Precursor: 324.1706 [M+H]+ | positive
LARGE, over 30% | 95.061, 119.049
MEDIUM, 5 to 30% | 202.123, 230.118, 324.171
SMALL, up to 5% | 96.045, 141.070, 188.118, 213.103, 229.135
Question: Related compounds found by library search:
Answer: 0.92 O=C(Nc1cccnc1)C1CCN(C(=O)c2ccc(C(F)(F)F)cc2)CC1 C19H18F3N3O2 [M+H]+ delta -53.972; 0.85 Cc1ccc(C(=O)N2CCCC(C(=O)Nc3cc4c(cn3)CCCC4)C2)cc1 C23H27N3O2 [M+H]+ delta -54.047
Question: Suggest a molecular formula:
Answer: C19H21N3O2
Question: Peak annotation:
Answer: 230.118 C14H16NO2+; 202.123 C13H16NO+; 119.049 C8H7O+; 96.045 C5H6NO+; 95.061 C5H7N2+
Question: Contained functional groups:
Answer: amide, benzene ring, pyridine, piperidine
Question: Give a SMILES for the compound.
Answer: Cc1ccc(C(=O)N2CCCC(C(=O)Nc3ccncc3)C2)cc1
Question: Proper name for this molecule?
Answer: 1-(4-methylbenzoyl)-N-(pyridin-4-yl)piperidine-3-carboxamide
Question: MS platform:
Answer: Orbitrap ID-X
Question: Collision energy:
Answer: NCE 30
